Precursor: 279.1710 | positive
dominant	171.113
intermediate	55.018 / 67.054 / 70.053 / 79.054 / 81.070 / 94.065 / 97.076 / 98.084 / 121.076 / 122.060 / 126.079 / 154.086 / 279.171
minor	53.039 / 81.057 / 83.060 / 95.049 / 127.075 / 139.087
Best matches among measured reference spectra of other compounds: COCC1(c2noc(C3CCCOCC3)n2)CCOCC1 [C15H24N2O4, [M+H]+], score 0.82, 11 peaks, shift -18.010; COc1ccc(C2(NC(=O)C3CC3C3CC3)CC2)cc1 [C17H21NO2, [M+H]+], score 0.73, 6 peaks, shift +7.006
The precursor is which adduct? [M+H]+
What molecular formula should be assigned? C15H22N2O3
Key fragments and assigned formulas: 171.113 C8H15N2O2+; 126.079 C6H10N2O+; 81.070 C6H9+
What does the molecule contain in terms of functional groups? methoxy
What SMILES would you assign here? C1(C2CC2c2nc(C3(COC)CCOCC3)no2)CC1
Instrument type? Orbitrap ID-X, MSn scans merged into one pseudo-MS2
Which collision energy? merged NCE 15/20/40/60
